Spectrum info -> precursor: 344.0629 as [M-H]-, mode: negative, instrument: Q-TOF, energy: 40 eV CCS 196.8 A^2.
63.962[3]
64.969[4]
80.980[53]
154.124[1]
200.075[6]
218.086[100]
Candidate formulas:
C14H19NO5S2 (-0.8 ppm), C12H19ClF2NO4P (-1.9 ppm), C13H17FN3O3PS (-3.0 ppm), C9H14F3N5O4S (-4.9 ppm); 93 CHNOPSFCl formulas within 10 ppm
Based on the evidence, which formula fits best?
C14H19NO5S2
Molecular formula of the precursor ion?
C14H18NO5S2-
Assign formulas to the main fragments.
218.086 C9H16NO3S-; 200.075 C9H14NO2S-; 80.980 C4HS-
SMILES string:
c1(C(=O)O)csc(S(=O)(=O)NC(C2CC2)C2CCCCO2)c1
